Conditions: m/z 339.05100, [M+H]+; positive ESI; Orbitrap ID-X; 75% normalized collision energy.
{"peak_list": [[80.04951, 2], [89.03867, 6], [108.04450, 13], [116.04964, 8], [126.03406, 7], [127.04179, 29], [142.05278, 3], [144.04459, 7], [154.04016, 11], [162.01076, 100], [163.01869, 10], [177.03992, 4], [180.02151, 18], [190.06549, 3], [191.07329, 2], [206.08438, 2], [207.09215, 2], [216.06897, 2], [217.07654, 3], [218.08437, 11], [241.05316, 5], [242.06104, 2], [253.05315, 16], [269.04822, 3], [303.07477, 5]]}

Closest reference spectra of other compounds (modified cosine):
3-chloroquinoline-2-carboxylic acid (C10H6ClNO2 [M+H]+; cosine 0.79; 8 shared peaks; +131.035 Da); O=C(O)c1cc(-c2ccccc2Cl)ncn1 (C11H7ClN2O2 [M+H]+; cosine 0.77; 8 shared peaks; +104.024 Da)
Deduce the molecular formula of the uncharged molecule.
C16H10ClF3N2O
Product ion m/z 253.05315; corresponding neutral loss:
CHF3O
What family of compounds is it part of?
Aminoquinolines and derivatives
Substructures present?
aniline nitrogen; benzene ring; pyridine; trifluoromethyl; aryl chloride
What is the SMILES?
FC(F)(F)Oc1ccc(Nc2ccc3cccc(Cl)c3n2)cc1
